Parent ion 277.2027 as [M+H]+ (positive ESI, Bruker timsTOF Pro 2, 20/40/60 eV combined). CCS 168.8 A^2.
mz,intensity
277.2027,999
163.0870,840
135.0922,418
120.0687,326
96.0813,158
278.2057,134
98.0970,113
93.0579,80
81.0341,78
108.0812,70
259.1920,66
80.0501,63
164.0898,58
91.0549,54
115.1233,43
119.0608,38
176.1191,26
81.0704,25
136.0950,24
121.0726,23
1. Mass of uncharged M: 276.1950
2. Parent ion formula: C15H25N4O+
3. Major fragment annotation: 163.0870 C9H11N2O+; 135.0922 C8H11N2+; 120.0687 C7H8N2+
4. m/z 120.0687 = C7H8N2+
5. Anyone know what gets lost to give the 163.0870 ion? C6H14N2
6. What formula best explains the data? C15H24N4O
7. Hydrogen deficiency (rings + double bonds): 6
8. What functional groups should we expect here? amide, tertiary amine, pyrrolidine, pyrimidine
9. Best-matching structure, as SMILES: CCc1ncnc(CC)c1C(=O)NCC1CCN(C)C1
10. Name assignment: 4,6-diethyl-N-[(1-methylpyrrolidin-3-yl)methyl]pyrimidine-5-carboxamide
